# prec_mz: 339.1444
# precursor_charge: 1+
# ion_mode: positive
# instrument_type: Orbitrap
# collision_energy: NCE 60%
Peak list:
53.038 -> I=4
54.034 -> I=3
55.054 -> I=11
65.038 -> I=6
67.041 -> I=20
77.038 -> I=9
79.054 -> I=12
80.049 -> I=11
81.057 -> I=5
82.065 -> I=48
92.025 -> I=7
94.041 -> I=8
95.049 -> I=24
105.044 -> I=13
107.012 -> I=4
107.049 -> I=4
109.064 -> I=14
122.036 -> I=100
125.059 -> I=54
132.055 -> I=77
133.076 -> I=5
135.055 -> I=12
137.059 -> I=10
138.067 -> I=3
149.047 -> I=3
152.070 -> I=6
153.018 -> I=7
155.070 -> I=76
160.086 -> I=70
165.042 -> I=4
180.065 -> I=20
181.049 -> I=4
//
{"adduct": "[M+H]+", "formula": "C18H18N4O3", "smiles": "COc1cc(NC(=O)c2ccc3nc(C4CC4)cn3n2)cc(OC)c1", "name": "2-cyclopropyl-N-(3,5-dimethoxyphenyl)imidazo[1,2-b]pyridazine-6-carboxamide"}
